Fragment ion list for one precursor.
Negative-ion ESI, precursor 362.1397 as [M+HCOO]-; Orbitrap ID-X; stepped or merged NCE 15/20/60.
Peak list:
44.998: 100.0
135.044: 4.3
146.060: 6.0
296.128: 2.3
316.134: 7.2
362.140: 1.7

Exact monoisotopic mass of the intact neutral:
317.1427
Precursor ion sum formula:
C19H21FNO5-
Exercise: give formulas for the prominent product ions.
316.134 C18H19FNO3-
Composition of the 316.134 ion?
C18H19FNO3-
Neutral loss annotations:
CH2O2 (formic acid from the adduct) to 316.134
Molecular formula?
C18H20FNO3
Ring/double-bond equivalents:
9
Functional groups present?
amide; alcohol; benzene ring; furan; aryl fluoride
Can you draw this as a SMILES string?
O=C(CCc1ccccc1F)NCC1(O)CCCc2occc21
